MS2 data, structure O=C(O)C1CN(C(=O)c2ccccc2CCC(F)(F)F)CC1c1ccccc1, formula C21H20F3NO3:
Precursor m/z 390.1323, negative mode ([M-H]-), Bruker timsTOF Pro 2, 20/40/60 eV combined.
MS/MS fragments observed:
m/z;I(rel);label
390.132;999;C21H19F3NO3-
156.046;562;C10H6NO-
176.052;532;C10H7FNO-
117.071;499;C9H9-
286.124;184;
326.137;107;C20H18F2NO-
306.131;102;
346.143;87;C20H19F3NO-
CCS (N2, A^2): 190.6
